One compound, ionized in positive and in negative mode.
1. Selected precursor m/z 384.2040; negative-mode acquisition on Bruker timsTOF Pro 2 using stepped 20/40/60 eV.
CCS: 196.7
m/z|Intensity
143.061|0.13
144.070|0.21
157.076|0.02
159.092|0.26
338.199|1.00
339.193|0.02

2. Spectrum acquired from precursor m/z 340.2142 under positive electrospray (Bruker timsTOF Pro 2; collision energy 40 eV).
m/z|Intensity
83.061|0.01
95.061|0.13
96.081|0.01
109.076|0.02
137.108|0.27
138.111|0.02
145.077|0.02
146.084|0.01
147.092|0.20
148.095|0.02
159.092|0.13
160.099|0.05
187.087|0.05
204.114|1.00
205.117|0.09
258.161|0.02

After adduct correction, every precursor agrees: 339.2058 from 384.2040 as [M+HCOO]-, 339.2069 from 340.2142 as [M+H]+.
1. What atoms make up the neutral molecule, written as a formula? C19H25N5O
2. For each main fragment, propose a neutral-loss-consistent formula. from the [M+HCOO]- precursor, 338.199 C19H24N5O-, 159.092 C10H11N2-, 144.070 C9H8N2-, 143.061 C9H7N2-
3. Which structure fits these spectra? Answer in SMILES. c1(CC)nc2ccccc2n1CC(=O)NC(c1cnn(C)c1)C(C)C
